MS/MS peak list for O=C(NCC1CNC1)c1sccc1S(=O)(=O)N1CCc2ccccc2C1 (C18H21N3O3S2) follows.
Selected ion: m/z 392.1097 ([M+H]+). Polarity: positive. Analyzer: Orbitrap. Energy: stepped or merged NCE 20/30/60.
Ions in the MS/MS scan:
> 30 %: 132.081 [C9H10N+],134.096 [C9H12N+],259.021 [C9H11N2O3S2+]
5–30 %: 56.050 [C3H6N+],70.065 [C4H8N+],84.081,105.070 [C8H9+],117.070 [C9H9+],130.065 [C9H8N+],133.084,174.952 [C5H3O3S2+],189.963 [C5H4NO3S2+],201.963 [C6H4NO3S2+],229.994 [C8H8NO3S2+],245.006,260.020 [C13H10NOS2+],288.048,306.026 [C14H12NO3S2+],317.053
